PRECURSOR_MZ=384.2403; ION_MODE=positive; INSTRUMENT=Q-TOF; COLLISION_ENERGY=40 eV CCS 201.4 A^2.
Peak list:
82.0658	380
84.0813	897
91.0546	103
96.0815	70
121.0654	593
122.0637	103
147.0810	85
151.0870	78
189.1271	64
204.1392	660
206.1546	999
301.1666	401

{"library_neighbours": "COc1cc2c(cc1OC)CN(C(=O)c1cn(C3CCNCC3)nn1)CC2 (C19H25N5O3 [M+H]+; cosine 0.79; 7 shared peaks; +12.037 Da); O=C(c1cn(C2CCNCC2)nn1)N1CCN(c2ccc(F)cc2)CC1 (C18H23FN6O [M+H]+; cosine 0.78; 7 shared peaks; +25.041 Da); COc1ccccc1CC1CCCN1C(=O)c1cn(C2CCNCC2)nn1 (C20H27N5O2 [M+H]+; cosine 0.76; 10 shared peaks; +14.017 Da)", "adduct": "[M+H]+", "neutral_mass": "383.2321", "candidate_formulas": "C21H29N5O2 (+2.3 ppm), C18H33N5O2S (-6.5 ppm), C15H34ClN5O4 (+8.1 ppm), C21H34FNO2S (+9.4 ppm); 35 CHNOPSFCl formulas within 10 ppm", "formula": "C21H29N5O2", "precursor_ion": "C21H30N5O2+", "fragments": "301.1666 C16H21N4O2+; 206.1546 C13H20NO+; 204.1392 C13H18NO+; 147.0810 C10H11O+; 121.0654 C8H9O+; 91.0546 C7H7+; 84.0813 C5H10N+; 82.0658 C5H8N+", "groups": "amide, methoxy, secondary amine, benzene ring, piperidine", "smiles": "COc1ccccc1CC1CCN(C(=O)c2cn(C3CCNCC3)nn2)CC1"}
